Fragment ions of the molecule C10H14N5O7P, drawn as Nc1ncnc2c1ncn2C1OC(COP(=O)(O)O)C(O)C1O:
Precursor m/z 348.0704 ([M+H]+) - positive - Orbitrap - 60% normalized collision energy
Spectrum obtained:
# above 30% of base peak
136.0617
# 5-30%
97.0282
# below 5%
137.0458
